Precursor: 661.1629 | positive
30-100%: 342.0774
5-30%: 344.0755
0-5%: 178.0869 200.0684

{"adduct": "[2M+Na]+", "formula": "C16H17NO4S", "rdbe": "9", "smiles": "COc1ccccc1C(=O)NCCS(=O)(=O)c1ccccc1", "name": "N-[2-(benzenesulfonyl)ethyl]-2-methoxybenzamide", "instrument": "Bruker timsTOF Pro 2", "collision_energy": "stepped 20/40/60 eV", "ccs": "252.3"}
